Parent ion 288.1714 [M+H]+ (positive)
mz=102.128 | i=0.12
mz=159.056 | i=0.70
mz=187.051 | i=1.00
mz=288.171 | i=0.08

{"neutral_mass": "287.1634", "candidate_formulas": "C7H23FN7O2P (+2.2 ppm), C16H21N3O2 (+2.6 ppm), C14H26NO3P (-3.2 ppm), C11H22ClN7 (+5.6 ppm); 14 CHNOPSFCl formulas within 10 ppm", "formula": "C16H21N3O2", "fragments": "187.051 C10H7N2O2+, 159.056 C9H7N2O+, 102.128 C6H16N+", "smiles": "CC(C)N(C(=O)Cn1ncc2ccccc2c1=O)C(C)C", "instrument": "Bruker timsTOF Pro 2", "collision_energy": "20 eV", "ccs": "165.3"}
